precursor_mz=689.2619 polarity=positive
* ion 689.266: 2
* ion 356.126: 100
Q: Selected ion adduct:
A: [2M+Na]+
Q: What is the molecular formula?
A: C21H19NO3
Q: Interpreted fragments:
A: 356.126 C21H19NNaO3+
Q: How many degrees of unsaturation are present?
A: 13
Q: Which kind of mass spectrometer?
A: Bruker timsTOF Pro 2
Q: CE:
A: 20 eV
Q: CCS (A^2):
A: 267.2
